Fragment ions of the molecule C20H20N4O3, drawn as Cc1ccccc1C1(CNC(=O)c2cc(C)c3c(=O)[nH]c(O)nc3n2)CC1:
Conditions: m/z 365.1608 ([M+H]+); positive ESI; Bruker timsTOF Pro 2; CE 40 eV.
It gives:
ProductMz	91.0544	105.0705	115.0550	117.0705	129.0706	130.0779	133.0403	143.0867	145.1018	162.1289	176.0467	186.0301	204.0413	347.1513
int	0.10	0.12	0.18	0.69	0.03	0.13	0.03	0.03	0.25	0.17	0.03	0.06	1.00	0.03
CCS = 185.7
